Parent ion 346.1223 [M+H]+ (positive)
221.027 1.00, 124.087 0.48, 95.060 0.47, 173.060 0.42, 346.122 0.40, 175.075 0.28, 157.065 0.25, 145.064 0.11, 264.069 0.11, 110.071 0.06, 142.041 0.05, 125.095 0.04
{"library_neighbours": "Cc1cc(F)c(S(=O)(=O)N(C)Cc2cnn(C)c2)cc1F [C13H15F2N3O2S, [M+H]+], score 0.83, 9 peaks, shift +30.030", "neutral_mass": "345.1147", "formula": "C17H19N3O3S", "precursor_ion": "C17H20N3O3S+", "fragments": "221.027 C11H9O3S+; 157.065 C11H9O+; 145.064 C10H9O+; 124.087 C6H10N3+; 95.060 C5H7N2+", "smiles": "COc1ccc(S(=O)(=O)N(C)Cc2cnn(C)c2)c2ccccc12", "instrument": "Orbitrap ID-X", "collision_energy": "NCE 20/30/60 merged"}
